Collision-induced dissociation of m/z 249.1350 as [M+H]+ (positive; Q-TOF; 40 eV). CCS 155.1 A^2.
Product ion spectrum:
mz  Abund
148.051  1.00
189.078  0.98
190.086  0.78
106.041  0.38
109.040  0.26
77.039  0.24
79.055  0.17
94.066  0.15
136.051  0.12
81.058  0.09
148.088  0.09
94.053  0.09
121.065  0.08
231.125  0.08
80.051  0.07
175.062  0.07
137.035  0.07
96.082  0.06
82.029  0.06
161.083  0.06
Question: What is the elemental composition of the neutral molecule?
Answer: C12H16N4O2
Question: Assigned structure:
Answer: c1c(OC)ncnc1C(=O)N1CC2CCC2(N)C1
